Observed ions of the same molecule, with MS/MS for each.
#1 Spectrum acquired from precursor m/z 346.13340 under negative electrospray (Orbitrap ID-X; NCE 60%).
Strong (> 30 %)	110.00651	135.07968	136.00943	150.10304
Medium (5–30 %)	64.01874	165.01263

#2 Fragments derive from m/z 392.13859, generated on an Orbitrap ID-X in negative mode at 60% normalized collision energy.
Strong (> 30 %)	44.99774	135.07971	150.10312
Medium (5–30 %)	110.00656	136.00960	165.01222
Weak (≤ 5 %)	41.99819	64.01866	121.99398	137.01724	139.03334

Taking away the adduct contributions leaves 347.1407 from 346.13340 as [M-H]-; 347.1404 from 392.13859 as [M+HCOO]-.
Proposed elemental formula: C16H21N5O2S. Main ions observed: from the [M-H]- precursor, 165.01263 C7H5N2OS-, 150.10304 C8H12N3-, 136.00943 C6H4N2S-, 135.07968 C7H9N3-, 110.00651 C5H4NS-. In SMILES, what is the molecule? Cc1ccc(NC(=O)NCc2nc3c(s2)COCC3)c(N(C)C)n1.
